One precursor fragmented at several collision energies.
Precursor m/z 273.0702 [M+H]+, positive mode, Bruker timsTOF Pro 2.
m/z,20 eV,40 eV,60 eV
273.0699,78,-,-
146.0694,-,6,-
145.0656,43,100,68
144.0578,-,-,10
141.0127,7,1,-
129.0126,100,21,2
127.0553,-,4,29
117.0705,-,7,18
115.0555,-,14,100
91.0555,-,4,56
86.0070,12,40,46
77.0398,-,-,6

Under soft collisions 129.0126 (C4H5N2OS+) leads; under hard collisions 115.0555 (C9H7+) leads.
What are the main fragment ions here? 145.0656 C10H9O+, 129.0126 C4H5N2OS+, 127.0553 C10H7+, 117.0705 C9H9+, 115.0555 C9H7+, 91.0555 C7H7+, 86.0070 C3H4NS+. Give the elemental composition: C14H12N2O2S. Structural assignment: Cc1c(CNC(=O)c2cncs2)oc2ccccc12.
